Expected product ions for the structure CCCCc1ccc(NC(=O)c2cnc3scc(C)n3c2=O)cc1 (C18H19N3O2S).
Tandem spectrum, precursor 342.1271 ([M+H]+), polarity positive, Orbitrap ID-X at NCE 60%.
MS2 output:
143.027/999
211.017/368
193.007/284
125.017/240
98.006/25
